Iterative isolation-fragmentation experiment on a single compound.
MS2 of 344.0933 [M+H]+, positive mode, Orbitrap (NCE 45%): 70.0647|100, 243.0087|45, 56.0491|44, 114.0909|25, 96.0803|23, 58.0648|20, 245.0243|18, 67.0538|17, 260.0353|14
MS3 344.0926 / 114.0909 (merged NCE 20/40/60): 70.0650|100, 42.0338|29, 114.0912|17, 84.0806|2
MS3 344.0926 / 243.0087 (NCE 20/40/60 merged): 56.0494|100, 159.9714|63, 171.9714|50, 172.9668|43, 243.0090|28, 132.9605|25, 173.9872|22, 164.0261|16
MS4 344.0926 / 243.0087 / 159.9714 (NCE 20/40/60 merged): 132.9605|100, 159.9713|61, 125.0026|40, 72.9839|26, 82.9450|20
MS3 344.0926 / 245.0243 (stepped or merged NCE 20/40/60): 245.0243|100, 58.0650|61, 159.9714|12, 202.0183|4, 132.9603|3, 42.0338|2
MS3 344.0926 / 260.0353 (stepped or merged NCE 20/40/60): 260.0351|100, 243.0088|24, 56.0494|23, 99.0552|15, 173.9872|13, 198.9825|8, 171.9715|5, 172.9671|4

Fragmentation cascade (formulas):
C15H20Cl2N3O2+, minus C9H8Cl2N2O gives C6H12NO+
C15H20Cl2N3O2+, minus C5H11NO gives C10H9Cl2N2O+, minus C4H5NO gives C6H4Cl2N+
C15H20Cl2N3O2+, minus C5H9NO gives C10H11Cl2N2O+
C15H20Cl2N3O2+, minus C5H8O gives C10H12Cl2N3O+
What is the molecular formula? C15H19Cl2N3O2
Inferred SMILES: O=C(Nc1ccc(Cl)c(Cl)c1)NC1CN(C2CCOCC2)C1
Identified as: 1-(3,4-Dichlorophenyl)-3-[1-(oxan-4-yl)azetidin-3-yl]urea
